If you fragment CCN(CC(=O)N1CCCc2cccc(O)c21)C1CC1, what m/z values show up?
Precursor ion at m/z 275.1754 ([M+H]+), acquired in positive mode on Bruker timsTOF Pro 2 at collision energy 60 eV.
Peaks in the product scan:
68.050 (Intensität 9) C4H6N+
70.065 (Intensität 46) C4H8N+
77.039 (Intensität 13) C6H5+
98.097 (Intensität 100) C6H12N+
103.054 (Intensität 13) C8H7+
116.050 (Intensität 8) C8H6N+
133.052 (Intensität 10) C8H7NO+
146.061 (Intensität 10) C9H8NO+
